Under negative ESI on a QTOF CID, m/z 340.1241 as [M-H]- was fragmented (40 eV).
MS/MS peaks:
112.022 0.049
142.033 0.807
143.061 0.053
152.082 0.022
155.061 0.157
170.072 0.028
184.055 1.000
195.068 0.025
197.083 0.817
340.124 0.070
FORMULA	C17H19N5OS
SMILES	C1CC(c2nsc(NCc3ccccc3-c3ncc[nH]3)n2)CCO1
NAME	N-{[2-(1H-imidazol-2-yl)phenyl]methyl}-3-(oxan-4-yl)-1,2,4-thiadiazol-5-amine
